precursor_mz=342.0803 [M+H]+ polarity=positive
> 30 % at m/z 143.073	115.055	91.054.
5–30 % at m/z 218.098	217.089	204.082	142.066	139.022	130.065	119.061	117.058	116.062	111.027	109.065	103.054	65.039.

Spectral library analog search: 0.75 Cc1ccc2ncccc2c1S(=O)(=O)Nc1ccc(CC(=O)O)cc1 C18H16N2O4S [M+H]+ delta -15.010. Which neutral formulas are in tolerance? C19H11N5S (-1.4 ppm), C18H15NO4S (+2.5 ppm), C13H13ClF5N3 (+3.5 ppm); 47 CHNOPSFCl formulas within 5 ppm. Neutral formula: C18H15NO4S. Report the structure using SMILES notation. C#CC1(C)OC(=O)N(S(=O)(=O)c2ccc(C)cc2)c2ccccc21. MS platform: Orbitrap ID-X. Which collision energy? NCE 60.
